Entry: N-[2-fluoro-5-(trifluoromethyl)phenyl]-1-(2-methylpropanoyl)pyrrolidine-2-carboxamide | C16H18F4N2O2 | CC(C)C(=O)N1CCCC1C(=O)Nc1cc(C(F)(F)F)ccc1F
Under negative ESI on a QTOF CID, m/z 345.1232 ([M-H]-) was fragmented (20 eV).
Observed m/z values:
175.0255;5, 186.0174;13 <C8H3F3NO->, 255.0764;2, 275.0823;3 <C12H11F4N2O->, 297.0869;11 <C14H12F3N2O2->, 325.1174;100 <C16H16F3N2O2->, 345.1244;26 <C16H17F4N2O2->
CCS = 176.8
